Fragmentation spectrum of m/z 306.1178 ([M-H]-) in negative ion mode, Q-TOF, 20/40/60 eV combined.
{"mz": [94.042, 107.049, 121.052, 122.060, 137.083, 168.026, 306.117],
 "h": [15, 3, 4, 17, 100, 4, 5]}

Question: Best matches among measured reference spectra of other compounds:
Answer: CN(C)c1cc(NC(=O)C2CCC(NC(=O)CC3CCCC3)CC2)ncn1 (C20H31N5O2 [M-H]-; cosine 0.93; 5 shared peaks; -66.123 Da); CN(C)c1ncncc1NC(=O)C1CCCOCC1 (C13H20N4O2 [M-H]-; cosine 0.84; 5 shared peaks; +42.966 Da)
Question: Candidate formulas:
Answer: C14H15F2N5O (+2.0 ppm), C12H20F2N3O2P (-3.4 ppm), C11H22ClN5OS (+5.6 ppm), C13H19F2NO5 (+6.3 ppm); 30 CHNOPSFCl formulas within 10 ppm
Question: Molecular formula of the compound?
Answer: C14H15F2N5O
Question: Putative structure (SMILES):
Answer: c1c(F)ccc(F)c1CNC(=O)Nc1cncnc1N(C)C
